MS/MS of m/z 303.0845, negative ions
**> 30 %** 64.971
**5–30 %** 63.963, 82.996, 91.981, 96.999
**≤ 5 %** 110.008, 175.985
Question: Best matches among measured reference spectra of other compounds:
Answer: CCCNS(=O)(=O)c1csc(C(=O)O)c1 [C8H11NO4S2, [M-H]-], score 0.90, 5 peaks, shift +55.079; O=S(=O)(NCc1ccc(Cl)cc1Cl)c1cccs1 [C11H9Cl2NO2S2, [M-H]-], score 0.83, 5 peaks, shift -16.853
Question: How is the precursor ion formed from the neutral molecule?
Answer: [M-H]-
Question: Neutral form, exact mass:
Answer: 304.0915
Question: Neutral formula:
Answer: C12H20N2O3S2
Question: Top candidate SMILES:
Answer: CC(C)(C)C(C)NC(=O)c1cc(S(=O)(=O)NC)cs1
Question: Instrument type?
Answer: Bruker timsTOF Pro 2
Question: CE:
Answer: 60 eV
Question: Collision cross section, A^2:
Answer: 179.2
